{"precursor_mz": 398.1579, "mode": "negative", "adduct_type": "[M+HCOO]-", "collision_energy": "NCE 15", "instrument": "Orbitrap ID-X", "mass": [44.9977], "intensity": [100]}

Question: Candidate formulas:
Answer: C17H19N7O2 (-0.9 ppm), C19H22F3NO2 (-1.6 ppm), C16H32ClNOS2 (-4.8 ppm); 28 CHNOPSFCl formulas within 5 ppm
Question: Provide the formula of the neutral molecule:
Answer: C17H19N7O2
Question: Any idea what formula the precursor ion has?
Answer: C18H20N7O4-
Question: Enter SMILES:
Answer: C1CCC(n2cc(C)cn2)CN1C(=O)c1ccnc2c(C(N)=O)cnn12
